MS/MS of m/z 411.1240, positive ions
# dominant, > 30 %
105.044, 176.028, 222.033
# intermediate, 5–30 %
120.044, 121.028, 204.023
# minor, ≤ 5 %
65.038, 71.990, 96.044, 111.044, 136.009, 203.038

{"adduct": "[M+H]+", "neutral_mass": "410.1161", "candidate_formulas": "C20H24Cl2N2O3 (+0.8 ppm), C19H18N6O3S (+1.5 ppm), C12H28Cl2N4O5S (+2.4 ppm), C24H15FN4O2 (-2.9 ppm), C9H16F6N10S (-4.2 ppm); 110 CHNOPSFCl formulas within 5 ppm", "formula": "C19H18N6O3S", "fragments": "204.023 C9H6N3OS+; 203.038 C9H7N4S+; 176.028 C8H6N3S+; 120.044 C7H6NO+; 105.044 C6H5N2+", "smiles": "O=C(Nc1ccc(C(=O)NCCC(N)=O)cc1)c1csc(Nc2ccccn2)n1", "instrument": "Orbitrap ID-X", "collision_energy": "60% (normalized)"}
